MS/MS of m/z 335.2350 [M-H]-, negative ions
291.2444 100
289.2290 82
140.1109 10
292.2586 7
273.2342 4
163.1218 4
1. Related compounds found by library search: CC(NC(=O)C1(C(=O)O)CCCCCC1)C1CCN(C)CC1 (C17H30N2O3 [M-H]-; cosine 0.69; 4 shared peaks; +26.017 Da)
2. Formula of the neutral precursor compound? C19H32N2O3
3. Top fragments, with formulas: 291.2444 C18H31N2O-; 289.2290 C18H29N2O-; 273.2342 C18H29N2-
4. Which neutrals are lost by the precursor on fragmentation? CO2 (carbon dioxide) to 291.2444, CH2O2 (formic acid (or H2O + CO)) to 289.2290
5. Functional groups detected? carboxylic acid; amide; tertiary amine; piperidine
6. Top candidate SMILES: O=C(O)C1(C(=O)NCC2CCN(CC3CC3)CC2)CCCCCC1
7. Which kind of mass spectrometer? Bruker timsTOF Pro 2
8. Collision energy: 40 eV
9. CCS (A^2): 193.7
